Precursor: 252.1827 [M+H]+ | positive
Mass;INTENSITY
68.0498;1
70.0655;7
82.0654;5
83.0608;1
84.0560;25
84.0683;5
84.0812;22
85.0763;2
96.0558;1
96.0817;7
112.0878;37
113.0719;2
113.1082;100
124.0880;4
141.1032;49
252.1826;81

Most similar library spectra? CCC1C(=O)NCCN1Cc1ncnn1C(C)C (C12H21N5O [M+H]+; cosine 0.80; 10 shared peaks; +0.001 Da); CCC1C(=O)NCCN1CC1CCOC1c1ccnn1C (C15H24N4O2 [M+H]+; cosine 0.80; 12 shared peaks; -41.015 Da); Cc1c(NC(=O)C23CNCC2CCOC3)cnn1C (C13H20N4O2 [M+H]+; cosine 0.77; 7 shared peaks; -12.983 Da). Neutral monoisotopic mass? 251.1746. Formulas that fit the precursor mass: C9H22FN5O2 (-1.3 ppm), C12H21N5O (+3.2 ppm), C10H26N3O2P (-3.3 ppm), C11H25NO5 (+8.6 ppm); 5 CHNOPSFCl formulas within 10 ppm. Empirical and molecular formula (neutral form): C12H21N5O. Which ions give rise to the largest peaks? 141.1032 C7H13N2O+, 113.1082 C6H13N2+, 112.0878 C5H10N3+. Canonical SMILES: CCC1C(=O)NCCN1Cc1c(C)nnn1CC. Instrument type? Bruker timsTOF Pro 2. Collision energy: 20/40/60 eV combined. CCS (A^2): 157.4.
